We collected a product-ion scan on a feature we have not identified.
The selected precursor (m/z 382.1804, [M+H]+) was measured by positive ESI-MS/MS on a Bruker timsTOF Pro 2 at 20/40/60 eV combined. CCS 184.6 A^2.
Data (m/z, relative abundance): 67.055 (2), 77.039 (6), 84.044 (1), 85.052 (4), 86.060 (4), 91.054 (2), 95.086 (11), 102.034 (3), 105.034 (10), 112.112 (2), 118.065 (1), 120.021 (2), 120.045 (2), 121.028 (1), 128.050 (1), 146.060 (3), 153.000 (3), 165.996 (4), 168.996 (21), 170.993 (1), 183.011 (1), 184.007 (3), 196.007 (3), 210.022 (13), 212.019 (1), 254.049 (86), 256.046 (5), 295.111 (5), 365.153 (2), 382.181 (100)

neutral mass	381.1722
fragments	254.049 C11H12NO4S+; 210.022 C9H8NO3S+; 168.996 C7H5O3S+
formula	C18H27N3O4S
smiles	NCCC1CCCCN1S(=O)(=O)c1ccccc1C(=O)N1CCOCC1
